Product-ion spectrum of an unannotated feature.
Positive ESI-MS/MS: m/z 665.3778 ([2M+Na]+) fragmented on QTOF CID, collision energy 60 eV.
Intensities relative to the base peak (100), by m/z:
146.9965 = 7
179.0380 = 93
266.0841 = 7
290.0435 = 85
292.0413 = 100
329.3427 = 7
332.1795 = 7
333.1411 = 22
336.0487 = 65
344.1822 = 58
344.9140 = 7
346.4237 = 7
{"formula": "C18H27NO4", "rdbe": "6", "smiles": "COC1CC(CO)N(C(=O)CCOc2cc(C)cc(C)c2C)C1"}
